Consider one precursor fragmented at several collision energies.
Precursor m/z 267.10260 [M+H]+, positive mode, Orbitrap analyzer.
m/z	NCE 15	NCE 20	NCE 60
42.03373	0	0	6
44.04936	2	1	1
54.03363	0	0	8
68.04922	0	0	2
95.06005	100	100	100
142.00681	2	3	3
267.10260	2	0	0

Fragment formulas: 95.06005 C5H7N2+
Identify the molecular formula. C10H14N6OS
Top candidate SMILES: Cc1nnc(NC(=O)N(C)Cc2cnn(C)c2)s1
